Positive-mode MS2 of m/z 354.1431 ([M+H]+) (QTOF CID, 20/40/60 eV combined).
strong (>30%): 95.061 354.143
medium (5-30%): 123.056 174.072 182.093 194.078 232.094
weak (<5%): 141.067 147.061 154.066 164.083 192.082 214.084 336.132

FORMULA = C17H18F3N3O2
GROUPS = amide; alcohol; benzene ring; pyrrolidine; imidazole; trifluoromethyl
SMILES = Cc1[nH]cnc1CC(=O)N1CC(O)CC1c1ccccc1C(F)(F)F
